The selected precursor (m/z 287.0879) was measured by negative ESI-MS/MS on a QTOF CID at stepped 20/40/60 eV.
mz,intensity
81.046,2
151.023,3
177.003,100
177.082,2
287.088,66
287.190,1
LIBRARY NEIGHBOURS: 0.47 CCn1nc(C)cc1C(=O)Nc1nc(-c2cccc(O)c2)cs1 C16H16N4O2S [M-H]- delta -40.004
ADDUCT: [M-H]-
FORMULA: C10H11F3N6O
FRAGMENTS: 177.003 C4F3N4O-, 151.023 C3H2F3N4-
SMILES: CCn1nc(C)cc1C(=O)Nc1nnc(C(F)(F)F)[nH]1
